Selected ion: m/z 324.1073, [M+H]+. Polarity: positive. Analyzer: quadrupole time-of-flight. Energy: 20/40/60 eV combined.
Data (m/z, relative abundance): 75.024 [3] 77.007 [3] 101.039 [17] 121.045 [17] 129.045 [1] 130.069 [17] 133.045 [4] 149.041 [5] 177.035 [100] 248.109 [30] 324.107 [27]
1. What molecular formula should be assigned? C16H18FNO3S
2. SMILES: Cc1c(C(=O)N2CCS(=O)C(C)(C)C2)oc2ccc(F)cc12
